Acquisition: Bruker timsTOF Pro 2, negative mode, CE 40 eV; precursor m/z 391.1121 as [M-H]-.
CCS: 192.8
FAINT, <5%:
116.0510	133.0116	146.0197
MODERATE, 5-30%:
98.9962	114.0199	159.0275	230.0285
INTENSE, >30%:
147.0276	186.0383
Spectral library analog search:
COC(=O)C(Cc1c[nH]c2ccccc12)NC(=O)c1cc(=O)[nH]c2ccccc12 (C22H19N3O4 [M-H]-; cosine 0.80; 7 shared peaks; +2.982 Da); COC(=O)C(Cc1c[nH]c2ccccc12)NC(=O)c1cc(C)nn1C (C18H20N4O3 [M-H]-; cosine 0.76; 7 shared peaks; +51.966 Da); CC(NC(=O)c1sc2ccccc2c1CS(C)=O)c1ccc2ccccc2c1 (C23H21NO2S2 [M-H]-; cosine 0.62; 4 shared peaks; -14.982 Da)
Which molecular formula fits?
C22H20N2O3S
Can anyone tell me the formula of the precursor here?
C22H19N2O3S-
Can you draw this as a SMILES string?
COC(=O)C(Cc1c[nH]c2ccccc12)NC(=O)c1sc2ccccc2c1C
Give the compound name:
methyl (2R)-3-(1H-indol-3-yl)-2-[(3-methyl-1-benzothiophen-2-yl)formamido]propanoate
